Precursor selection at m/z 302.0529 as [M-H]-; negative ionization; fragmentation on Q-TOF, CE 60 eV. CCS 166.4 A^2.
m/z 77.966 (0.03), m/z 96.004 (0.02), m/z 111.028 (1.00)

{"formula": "C12H17NO4S2", "fragments": "111.028 C6H7S-", "rdbe": "5", "smiles": "CCc1ccc(S(=O)(=O)N2CC(C)C(C(=O)O)C2)s1", "name": "rac-(3R,4R)-1-[(5-ethylthiophen-2-yl)sulfonyl]-4-methylpyrrolidine-3-carboxylic acid"}
